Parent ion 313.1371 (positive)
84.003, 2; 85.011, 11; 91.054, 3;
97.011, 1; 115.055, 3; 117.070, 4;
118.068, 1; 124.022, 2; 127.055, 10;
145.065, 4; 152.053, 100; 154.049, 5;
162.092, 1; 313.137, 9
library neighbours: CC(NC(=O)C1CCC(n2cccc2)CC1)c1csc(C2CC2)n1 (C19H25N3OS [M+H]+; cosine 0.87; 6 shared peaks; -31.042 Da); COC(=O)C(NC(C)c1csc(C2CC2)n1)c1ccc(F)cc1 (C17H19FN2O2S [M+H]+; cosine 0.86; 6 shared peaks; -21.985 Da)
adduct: [M+H]+
neutral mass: 312.1296
formula: C18H20N2OS
precursor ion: C18H21N2OS+
smiles: CC(NC(=O)C1CC1c1ccccc1)c1csc(C2CC2)n1
name: N-[1-(2-cyclopropyl-1,3-thiazol-4-yl)ethyl]-2-phenylcyclopropane-1-carboxamide
instrument: Bruker timsTOF Pro 2
collision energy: stepped 20/40/60 eV
ccs: 180.1
